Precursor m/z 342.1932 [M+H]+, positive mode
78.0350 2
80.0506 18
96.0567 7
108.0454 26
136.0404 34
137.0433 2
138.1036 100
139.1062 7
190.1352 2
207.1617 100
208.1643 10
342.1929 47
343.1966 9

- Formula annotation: C18H23N5O2
- Resolved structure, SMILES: O=C(Cn1ccccc1=O)N1CCCC1c1nnc2n1CCCCC2
- MS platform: Bruker timsTOF Pro 2
- Energy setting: stepped 20/40/60 eV
- Collision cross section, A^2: 176.6
